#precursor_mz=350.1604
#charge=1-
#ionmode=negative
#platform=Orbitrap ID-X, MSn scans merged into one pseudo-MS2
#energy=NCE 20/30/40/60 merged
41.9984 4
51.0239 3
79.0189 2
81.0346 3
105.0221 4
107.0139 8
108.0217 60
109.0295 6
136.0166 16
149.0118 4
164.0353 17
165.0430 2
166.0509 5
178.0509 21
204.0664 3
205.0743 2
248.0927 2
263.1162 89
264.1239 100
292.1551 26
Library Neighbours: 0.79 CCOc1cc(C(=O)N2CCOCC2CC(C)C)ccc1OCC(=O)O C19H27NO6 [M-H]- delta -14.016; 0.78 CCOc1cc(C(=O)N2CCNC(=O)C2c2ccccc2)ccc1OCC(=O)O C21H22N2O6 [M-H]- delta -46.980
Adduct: [M-H]-
Formula: C18H25NO6
Fragments: 292.1551 C16H22NO4-, 264.1239 C14H18NO4-, 263.1162 C14H17NO4-, 178.0509 C9H8NO3-, 136.0166 C7H4O3-, 109.0295 C6H5O2-, 108.0217 C6H4O2-, 41.9984 CNO-
Diagnostic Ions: 41.9984 = cyanate
Groups: carboxylic acid; amide; benzene ring
Smiles: CCOc1cc(C(=O)N(C)CC2CCCCO2)ccc1OCC(=O)O
